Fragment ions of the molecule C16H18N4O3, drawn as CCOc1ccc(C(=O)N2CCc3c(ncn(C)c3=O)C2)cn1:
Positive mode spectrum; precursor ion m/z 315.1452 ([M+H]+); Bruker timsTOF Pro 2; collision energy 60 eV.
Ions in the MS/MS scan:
above 30% of base peak: 94.0290 [C5H4NO+] / 122.0240 [C6H4NO2+] | 5-30%: 66.0333 [C4H4N+] / 78.0339 [C5H4N+] / 80.0494 [C5H6N+] / 92.0496 [C6H6N+] / 96.0445 [C5H6NO+] / 106.0293 [C6H4NO+] / 107.0608 [C6H7N2+] / 108.0445 [C6H6NO+] / 109.0767 [C6H9N2+] / 124.0396 [C6H6NO2+] / 125.0712 [C6H9N2O+] / 137.0716 [C7H9N2O+] / 149.0713 [C8H9N2O+] / 151.0510 [C7H7N2O2+]
Ion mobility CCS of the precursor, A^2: 182.1
